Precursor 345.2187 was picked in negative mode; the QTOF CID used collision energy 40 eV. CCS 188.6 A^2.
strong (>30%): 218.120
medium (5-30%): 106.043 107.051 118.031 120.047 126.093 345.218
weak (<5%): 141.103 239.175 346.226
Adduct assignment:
[M-H]-
Mass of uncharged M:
346.2256
Give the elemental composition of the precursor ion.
C20H29N2O3-
Which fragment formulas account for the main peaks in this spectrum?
218.120 C13H16NO2-; 126.093 C7H12NO-; 106.043 C7H6O-
Propose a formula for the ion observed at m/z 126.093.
C7H12NO-
What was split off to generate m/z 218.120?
C7H13NO
Elemental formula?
C20H30N2O3
Rings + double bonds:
7
Key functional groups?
amide; phenol; alcohol; tertiary amine; benzene ring
Enter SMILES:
O=C(CN(Cc1cccc(O)c1)C1CCC(O)CC1)NC1CCCC1
